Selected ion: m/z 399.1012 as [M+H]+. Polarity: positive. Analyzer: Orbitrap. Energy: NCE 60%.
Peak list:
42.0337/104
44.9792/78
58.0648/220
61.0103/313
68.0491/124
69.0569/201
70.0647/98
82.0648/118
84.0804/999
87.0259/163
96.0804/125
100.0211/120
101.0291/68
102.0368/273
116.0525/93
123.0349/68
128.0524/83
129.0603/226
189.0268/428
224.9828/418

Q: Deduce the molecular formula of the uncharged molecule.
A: C15H21F3N2O3S2
Q: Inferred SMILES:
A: CN(C)CC1CSCCCN1S(=O)(=O)c1ccc(OC(F)(F)F)cc1
